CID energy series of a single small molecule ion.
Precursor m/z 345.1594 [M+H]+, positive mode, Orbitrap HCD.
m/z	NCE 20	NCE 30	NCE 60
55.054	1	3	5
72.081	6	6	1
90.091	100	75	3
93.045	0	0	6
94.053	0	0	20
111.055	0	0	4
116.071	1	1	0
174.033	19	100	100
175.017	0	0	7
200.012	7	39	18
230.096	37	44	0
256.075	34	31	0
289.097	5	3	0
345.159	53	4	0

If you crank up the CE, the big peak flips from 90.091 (C4H12NO+) to 174.033 (C5H8N3O2S+).
Question: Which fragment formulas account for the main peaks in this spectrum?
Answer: 256.075 C10H14N3O3S+, 230.096 C9H16N3O2S+, 200.012 C6H6N3O3S+, 174.033 C5H8N3O2S+, 94.053 C5H6N2+, 90.091 C4H12NO+
Question: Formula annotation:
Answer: C14H24N4O4S
Question: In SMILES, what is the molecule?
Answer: CCC(CO)NC(=O)Nc1ccc(S(=O)(=O)NC(C)(C)C)cn1
